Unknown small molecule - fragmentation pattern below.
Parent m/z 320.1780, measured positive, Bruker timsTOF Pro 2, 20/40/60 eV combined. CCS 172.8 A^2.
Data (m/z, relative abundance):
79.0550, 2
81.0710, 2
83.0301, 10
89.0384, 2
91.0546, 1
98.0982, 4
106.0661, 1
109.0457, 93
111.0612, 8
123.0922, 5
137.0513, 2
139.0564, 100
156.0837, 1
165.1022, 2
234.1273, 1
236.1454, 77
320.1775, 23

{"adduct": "[M+H]+", "formula": "C17H22FN3O2", "smiles": "COc1ccc(F)cc1CNC1(c2noc(C)n2)CCCCC1"}
